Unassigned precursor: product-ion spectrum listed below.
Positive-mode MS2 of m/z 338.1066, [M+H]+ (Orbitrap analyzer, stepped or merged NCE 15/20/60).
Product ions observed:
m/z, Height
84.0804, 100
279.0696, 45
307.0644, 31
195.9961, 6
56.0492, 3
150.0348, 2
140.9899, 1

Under [M+H]+, neutral M equals 338.1066 - 1.0073 = 337.0993 Da.
Accurate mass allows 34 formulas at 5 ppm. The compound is C16H17ClFN3O2 (0.0 ppm, 9 rings plus double bonds).
Given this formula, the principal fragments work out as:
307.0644 C15H13ClFN2O2+, loss of methylamine (CH5N)
279.0696 C14H13ClFN2O+, loss of C2H5NO
195.9961 C9H4ClFNO+, loss of C7H14N2O
84.0804 C5H10N+, loss of C11H8ClFN2O2; tetrahydropyridinium (piperidine type)
56.0492 C3H6N+, loss of C13H12ClFN2O2
Which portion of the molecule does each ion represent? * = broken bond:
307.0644 *C(=O)C1CCCCN1C(=O)c1[nH]c2ccc(F)cc2c1Cl
279.0696 *C1CCCCN1C(=O)c1[nH]c2ccc(F)cc2c1Cl
195.9961 *C(=O)c1[nH]c2ccc(F)cc2c1Cl
84.0804 *C1CCCCN1*
What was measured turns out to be CNC(=O)C1CCCCN1C(=O)c1[nH]c2ccc(F)cc2c1Cl, i.e. C16H17ClFN3O2.
